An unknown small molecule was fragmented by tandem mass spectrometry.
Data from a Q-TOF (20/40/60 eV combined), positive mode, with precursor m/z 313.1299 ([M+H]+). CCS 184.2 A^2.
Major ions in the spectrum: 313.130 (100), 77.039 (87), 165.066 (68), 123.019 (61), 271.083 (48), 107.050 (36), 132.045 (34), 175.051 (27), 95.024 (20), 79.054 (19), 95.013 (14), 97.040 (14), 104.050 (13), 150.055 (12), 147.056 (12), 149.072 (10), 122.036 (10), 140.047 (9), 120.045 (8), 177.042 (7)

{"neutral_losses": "C3H6 (propene) to 271.083", "formula": "C16H16N4O3", "smiles": "CCCn1nc(-c2nc(COc3ccccc3)no2)ccc1=O", "name": "6-[3-(phenoxymethyl)-1,2,4-oxadiazol-5-yl]-2-propyl-2,3-dihydropyridazin-3-one"}
